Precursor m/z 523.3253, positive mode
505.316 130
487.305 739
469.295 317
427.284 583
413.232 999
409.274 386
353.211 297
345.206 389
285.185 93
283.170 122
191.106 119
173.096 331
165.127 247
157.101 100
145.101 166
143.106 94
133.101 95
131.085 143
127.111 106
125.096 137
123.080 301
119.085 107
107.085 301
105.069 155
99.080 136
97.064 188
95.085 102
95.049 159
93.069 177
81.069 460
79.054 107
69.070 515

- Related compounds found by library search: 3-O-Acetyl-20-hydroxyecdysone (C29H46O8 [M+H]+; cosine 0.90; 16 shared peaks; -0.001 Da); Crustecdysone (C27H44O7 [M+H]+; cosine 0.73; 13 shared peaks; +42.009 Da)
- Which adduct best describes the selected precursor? [M+H]+
- Anyone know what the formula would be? C29H46O8
- Fragment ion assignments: 487.305 C29H43O6+, 427.284 C27H39O4+, 413.232 C25H33O5+, 81.069 C6H9+, 69.070 C5H9+
- Which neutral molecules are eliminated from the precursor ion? H4O2 (two waters) to 487.305
- Assign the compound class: Lipids and lipid-like molecules > Steroids and steroid derivatives
- Metabolite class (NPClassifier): Terpenoids; Steroids
- Proposed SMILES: CC(=O)OC1CC2(C)C(CC1O)C(=O)C=C1C2CCC2(C)C(C(C)(O)C(O)CCC(C)(C)O)CCC12O
- Compound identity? 2-O-Acetyl-20-hydroxyecdysone
- Where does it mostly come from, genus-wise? Rhaponticum
- Instrument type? Orbitrap ID-X, MSn scans merged into one pseudo-MS2
- CE: NCE 15/20/40/60 merged
